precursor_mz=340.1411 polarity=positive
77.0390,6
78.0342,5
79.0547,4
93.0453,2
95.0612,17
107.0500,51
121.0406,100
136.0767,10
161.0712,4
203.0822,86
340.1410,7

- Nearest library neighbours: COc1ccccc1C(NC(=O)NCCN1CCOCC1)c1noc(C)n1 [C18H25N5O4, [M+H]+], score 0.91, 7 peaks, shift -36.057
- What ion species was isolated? [M+H]+
- Which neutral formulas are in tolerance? C17H17N5O3 (+2.0 ppm), C17H25NO2S2 (+3.4 ppm), C15H14FN9 (-5.3 ppm); 49 CHNOPSFCl formulas within 10 ppm
- Which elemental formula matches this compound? C17H17N5O3
- Fingerprint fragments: 77.0390 = phenyl
- SMILES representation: COc1ccccc1C(NC(=O)Nc1cccnc1)c1noc(C)n1
- Identified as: 3-[(2-methoxyphenyl)(5-methyl-1,2,4-oxadiazol-3-yl)methyl]-1-(pyridin-3-yl)urea
- Which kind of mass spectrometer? Bruker timsTOF Pro 2
- CE: stepped 20/40/60 eV
- Collision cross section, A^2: 184.3
